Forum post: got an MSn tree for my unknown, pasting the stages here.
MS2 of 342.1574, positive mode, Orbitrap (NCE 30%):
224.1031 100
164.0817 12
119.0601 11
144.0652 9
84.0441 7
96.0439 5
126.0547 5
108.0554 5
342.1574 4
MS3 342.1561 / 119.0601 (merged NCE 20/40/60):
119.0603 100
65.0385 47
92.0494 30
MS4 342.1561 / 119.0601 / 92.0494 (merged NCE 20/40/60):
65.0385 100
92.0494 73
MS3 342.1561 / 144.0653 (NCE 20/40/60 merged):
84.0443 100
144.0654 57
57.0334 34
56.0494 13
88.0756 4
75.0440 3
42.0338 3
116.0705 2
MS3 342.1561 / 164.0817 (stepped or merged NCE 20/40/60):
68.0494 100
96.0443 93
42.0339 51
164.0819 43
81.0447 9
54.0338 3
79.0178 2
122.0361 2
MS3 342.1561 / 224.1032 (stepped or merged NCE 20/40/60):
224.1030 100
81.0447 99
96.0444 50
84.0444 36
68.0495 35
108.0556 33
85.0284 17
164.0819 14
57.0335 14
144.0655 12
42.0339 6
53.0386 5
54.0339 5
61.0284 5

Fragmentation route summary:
C17H20N5O3+, minus C10H13N3O3 gives C7H7N2+, minus CHN gives C6H6N+
C17H20N5O3+, minus C11H10N4 gives C6H10NO3+
C17H20N5O3+, minus C9H10N2O2 gives C8H10N3O+
C17H20N5O3+, minus C7H6N2 gives C10H14N3O3+
{"adduct": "[M+H]+", "formula": "C17H19N5O3", "smiles": "COC(=O)C(C)(Cn1cnc2ccccc21)NC(=O)Cn1cccn1"}
